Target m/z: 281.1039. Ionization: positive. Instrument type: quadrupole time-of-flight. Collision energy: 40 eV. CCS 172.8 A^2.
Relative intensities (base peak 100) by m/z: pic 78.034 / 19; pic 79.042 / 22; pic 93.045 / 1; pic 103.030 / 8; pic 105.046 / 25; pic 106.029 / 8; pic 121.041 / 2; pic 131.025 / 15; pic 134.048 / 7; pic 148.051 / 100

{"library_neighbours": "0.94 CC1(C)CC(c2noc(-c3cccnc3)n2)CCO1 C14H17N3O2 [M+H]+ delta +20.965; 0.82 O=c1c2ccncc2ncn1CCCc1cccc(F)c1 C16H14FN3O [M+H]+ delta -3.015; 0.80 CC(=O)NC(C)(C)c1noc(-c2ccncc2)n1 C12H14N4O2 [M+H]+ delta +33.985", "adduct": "[M+H]+", "formula": "C15H12N4O2", "smiles": "Cc1ccc(-c2nonc2NC(=O)c2cccnc2)cc1", "name": "N-[4-(4-methylphenyl)-1,2,5-oxadiazol-3-yl]pyridine-3-carboxamide"}
